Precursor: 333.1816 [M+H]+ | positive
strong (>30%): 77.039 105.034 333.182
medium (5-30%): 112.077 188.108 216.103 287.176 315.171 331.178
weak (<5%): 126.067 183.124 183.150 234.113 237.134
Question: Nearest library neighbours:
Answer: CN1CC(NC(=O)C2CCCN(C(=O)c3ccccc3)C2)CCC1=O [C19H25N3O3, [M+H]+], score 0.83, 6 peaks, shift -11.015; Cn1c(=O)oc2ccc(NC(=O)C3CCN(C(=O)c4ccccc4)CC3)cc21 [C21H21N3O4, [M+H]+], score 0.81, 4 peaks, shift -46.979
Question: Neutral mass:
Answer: 332.1736
Question: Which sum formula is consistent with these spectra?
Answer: C18H24N2O4
Question: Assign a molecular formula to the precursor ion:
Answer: C18H25N2O4+
Question: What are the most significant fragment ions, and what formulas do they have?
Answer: 287.176 C17H23N2O2+, 216.103 C13H14NO2+, 188.108 C12H14NO+, 105.034 C7H5O+, 77.039 C6H5+
Question: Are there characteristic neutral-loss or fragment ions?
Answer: 105.034 = benzoyl; 77.039 = phenyl
Question: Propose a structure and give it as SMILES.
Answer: CC(C)C(NC(=O)C1CCN(C(=O)c2ccccc2)CC1)C(=O)O
Question: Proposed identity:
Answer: (2R)-2-[(1-benzoylpiperidin-4-yl)formamido]-3-methylbutanoic acid
Question: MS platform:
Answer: Bruker timsTOF Pro 2
Question: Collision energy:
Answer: stepped 20/40/60 eV
Question: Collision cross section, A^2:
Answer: 181.2
